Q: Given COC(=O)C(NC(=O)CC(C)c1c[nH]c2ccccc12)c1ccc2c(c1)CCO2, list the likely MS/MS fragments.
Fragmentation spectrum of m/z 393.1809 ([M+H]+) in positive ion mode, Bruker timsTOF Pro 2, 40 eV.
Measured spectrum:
No.,Product m/z,rel_int
1,163.076,100
2,191.071,78
3,144.081,24
4,133.065,5
5,148.052,4
6,147.045,3
7,148.076,2
CCS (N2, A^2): 191.0
